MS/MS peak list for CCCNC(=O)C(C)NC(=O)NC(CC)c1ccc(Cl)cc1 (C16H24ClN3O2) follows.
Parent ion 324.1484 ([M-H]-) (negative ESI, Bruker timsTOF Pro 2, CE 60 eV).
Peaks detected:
112.0761:20 113.0716:11 127.0869:16 129.1035:100
Collision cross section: 180.2
